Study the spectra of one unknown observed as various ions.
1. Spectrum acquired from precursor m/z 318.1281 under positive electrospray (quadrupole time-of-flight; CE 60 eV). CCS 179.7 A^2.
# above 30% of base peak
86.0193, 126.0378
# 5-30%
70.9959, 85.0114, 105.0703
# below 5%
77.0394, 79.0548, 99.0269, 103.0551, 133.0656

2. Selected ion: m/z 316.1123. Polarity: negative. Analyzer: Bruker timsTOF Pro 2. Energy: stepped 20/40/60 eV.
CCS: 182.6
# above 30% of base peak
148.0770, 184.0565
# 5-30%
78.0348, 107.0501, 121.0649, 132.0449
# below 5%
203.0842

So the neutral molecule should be 317.1208 from 318.1281 as [M+H]+, 317.1196 from 316.1123 as [M-H]-.
1. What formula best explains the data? C16H19N3O2S
2. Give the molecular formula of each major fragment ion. from the [M+H]+ precursor, 126.0378 C6H8NS+; 105.0703 C8H9+; 79.0548 C6H7+; 77.0394 C6H5+
3. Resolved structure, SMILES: Cc1nc(CNC(=O)NC2COc3ccccc3C2)sc1C
